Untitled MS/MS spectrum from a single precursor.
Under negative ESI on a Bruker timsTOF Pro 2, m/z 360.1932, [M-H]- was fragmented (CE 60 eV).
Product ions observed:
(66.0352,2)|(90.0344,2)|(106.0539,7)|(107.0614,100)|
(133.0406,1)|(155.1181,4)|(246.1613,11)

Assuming [M-H]-, subtracting the adduct gives 360.1932 + 1.0073 = 361.2005 Da for the neutral.
formula_candidates=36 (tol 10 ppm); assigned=C19H27N3O4; error=+0.9 ppm; rdbe=8
Proposed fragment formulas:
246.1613 C14H20N3O-, loss of C5H6O3
155.1181 C8H15N2O-, loss of C11H11NO3
107.0614 C6H7N2-, loss of C13H19NO4
106.0539 C6H6N2-, loss of C13H20NO4
These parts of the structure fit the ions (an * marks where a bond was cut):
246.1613 *Nc1cccc(NC(=O)CN2CCCCCC2)c1
155.1181 *NC(=O)CN1CCCCCC1
107.0614 *Nc1cccc(N*)c1
106.0539 *Nc1cccc(N*)c1
The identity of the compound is CC(C)(C(=O)O)C(=O)Nc1cccc(NC(=O)CN2CCCCCC2)c1, formula C19H27N3O4.
